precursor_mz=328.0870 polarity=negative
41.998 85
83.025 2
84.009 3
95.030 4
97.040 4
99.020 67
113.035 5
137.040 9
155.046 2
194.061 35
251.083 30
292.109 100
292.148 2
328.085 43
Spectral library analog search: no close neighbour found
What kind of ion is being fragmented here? [M+Cl]-
Candidate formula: C14H16FN3O3
Key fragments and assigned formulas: 137.040 C8H6FO-, 113.035 C4H5N2O2-, 97.040 C4H5N2O-, 95.030 C6H4F-, 41.998 CNO-
Functional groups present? alcohol, urea, benzene ring, aryl fluoride
Structure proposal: Cc1nocc1NC(=O)NCC(C)(O)c1ccc(F)cc1
Instrument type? Orbitrap ID-X, MSn scans merged into one pseudo-MS2
Which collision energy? stepped or merged NCE 15/20/40/60
